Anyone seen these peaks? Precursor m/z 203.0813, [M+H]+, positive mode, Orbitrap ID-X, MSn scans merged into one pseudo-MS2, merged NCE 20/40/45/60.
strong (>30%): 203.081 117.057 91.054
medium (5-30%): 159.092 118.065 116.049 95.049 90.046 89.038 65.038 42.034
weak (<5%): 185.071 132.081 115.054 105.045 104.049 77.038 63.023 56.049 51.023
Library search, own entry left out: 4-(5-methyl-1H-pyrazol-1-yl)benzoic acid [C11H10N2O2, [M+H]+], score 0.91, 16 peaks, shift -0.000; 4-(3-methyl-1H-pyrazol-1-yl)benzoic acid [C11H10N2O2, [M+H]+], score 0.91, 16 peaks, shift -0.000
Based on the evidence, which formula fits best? C11H10N2O2
Top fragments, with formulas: 185.071 C11H9N2O+; 159.092 C10H11N2+; 77.038 C6H5+
Substructure-indicative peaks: 77.038 = phenyl
Structure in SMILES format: Cn1nc(-c2ccccc2)cc1C(=O)O
